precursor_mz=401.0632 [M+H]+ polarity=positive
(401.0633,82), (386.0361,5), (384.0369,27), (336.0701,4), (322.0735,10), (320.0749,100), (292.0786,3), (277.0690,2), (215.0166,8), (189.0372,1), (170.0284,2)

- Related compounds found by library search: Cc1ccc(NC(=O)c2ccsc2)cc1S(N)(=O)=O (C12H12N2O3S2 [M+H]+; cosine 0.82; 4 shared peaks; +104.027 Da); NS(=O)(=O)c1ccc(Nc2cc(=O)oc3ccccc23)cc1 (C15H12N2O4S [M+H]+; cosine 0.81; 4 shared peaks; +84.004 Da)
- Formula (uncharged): C19H16N2O4S2
- Determine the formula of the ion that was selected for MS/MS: C19H17N2O4S2+
- Mass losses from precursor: H3N (ammonia) to 384.0369
- Which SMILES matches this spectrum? NS(=O)(=O)c1ccc(CNC(=O)c2cc3c(s2)-c2ccccc2OC3)cc1
- Instrument: Bruker timsTOF Pro 2
- CE: 20 eV
- Collision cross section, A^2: 202.5
